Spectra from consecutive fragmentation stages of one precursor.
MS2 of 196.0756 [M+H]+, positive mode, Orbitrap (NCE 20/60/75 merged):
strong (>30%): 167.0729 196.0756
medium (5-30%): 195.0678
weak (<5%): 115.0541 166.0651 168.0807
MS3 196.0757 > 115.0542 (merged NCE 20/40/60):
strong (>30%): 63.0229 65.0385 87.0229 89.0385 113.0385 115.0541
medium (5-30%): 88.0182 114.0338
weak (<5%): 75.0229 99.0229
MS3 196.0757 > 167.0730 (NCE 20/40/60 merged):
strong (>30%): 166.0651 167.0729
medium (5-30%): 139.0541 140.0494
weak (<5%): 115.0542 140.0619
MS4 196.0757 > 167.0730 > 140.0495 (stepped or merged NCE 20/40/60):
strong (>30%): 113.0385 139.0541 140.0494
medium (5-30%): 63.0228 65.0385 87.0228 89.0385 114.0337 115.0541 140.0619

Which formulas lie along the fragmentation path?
C13H10NO+ -(CHO)-> C12H9N+ -(C2H3)-> C10H6N+
Best-fit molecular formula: C13H9NO. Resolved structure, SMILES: O=c1c2ccccc2[nH]c2ccccc12. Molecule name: acridone.
